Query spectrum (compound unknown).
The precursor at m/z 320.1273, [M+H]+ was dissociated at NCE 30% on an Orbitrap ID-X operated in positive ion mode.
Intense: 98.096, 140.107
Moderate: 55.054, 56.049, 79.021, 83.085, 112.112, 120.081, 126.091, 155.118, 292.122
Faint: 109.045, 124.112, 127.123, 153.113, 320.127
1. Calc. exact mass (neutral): 319.1200
2. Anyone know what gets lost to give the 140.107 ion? C7H5ClN4
3. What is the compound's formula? C15H18ClN5O
4. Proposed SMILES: CC1CCN(C(=O)Cn2nnnc2-c2ccc(Cl)cc2)CC1
